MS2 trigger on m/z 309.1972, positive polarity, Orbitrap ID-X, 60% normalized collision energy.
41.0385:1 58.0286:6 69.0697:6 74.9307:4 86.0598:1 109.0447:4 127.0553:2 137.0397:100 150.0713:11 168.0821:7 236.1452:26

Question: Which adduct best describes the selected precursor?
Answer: [M+H]+
Question: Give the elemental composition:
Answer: C17H25FN2O2
Question: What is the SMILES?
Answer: Cc1cc(C(=O)N(C)C(CN2CC(O)C2)C(C)C)ccc1F
Question: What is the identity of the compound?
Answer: CCR2 antagonist 3
